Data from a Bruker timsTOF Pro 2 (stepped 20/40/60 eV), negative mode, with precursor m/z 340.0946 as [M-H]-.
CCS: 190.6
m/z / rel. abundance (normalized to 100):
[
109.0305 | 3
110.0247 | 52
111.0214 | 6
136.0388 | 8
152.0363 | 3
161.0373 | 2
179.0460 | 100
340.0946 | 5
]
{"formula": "C17H15N3O5", "smiles": "COC(=O)c1ccc(-c2noc(C(C)NC(=O)c3ccoc3)n2)cc1"}
